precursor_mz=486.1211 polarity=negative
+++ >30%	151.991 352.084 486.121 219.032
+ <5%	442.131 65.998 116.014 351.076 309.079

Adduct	[M-H]-
Neutral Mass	487.1299
Formula	C27H22ClN3O4
Fragments	352.084 C19H15ClN3O2-, 219.032 C11H8ClN2O-
Groups	carboxylic acid, amide, benzene ring, pyrazole, aryl chloride
Smiles	Cn1nc(C(=O)N(Cc2ccccc2)Cc2ccc(C(=O)O)cc2)c2c1-c1cc(Cl)ccc1OC2
Name	Nidufexor
Instrument	Orbitrap ID-X, MSn scans merged into one pseudo-MS2
Collision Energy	merged NCE 20/30/40/60
